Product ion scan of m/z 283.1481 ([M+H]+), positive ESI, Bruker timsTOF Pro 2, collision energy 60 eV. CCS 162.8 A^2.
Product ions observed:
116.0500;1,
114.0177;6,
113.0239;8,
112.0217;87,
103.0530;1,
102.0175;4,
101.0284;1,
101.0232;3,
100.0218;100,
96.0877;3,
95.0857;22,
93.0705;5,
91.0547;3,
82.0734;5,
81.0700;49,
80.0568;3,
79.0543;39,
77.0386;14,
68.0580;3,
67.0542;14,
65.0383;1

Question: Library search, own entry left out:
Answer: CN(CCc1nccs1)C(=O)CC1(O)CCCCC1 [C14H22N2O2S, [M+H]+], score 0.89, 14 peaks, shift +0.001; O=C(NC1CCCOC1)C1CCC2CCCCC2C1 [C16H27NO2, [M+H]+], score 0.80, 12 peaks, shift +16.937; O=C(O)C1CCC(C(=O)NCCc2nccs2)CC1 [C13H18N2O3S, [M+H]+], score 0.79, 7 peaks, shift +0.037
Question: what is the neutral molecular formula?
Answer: C14H22N2O2S
Question: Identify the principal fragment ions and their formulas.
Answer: 112.0217 C5H6NS+, 100.0218 C4H6NS+, 95.0857 C7H11+, 81.0700 C6H9+, 79.0543 C6H7+
Question: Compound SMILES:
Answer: CN(CCc1nccs1)C(=O)CC1CCCCC1O
